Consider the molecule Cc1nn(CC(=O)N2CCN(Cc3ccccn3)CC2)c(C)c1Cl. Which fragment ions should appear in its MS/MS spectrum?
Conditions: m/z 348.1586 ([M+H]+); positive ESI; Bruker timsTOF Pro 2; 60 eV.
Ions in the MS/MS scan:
strong (>30%): 143.0378 [C6H8ClN2+]
medium (5-30%): 80.0507 [C5H6N+] 81.0585 [C5H7N+] 92.0504 [C6H6N+] 102.0115 107.0614 116.0272 135.0926 [C8H11N2+]
Ion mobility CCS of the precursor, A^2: 176.2
